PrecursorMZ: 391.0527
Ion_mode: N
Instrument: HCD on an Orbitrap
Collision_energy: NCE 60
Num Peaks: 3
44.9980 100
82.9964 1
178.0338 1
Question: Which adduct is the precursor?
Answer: [M+HCOO]-
Question: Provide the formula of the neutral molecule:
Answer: C17H15ClN2O2S
Question: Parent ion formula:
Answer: C18H16ClN2O4S-
Question: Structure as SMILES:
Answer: c1cc(CNC(=O)NCc2ccc(-c3ccsc3)o2)ccc1Cl
